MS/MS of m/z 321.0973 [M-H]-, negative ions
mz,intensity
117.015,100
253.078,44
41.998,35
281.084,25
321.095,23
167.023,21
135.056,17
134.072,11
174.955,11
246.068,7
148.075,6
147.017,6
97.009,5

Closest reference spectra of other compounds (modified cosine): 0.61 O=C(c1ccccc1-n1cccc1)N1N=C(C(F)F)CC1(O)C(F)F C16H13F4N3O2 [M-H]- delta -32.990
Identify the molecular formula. C12H14F4N4O2
Any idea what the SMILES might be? Cc1cc(C)n(CC(=O)N2N=C(C(F)F)CC2(O)C(F)F)n1
Instrument: Orbitrap ID-X
Collision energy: NCE 30
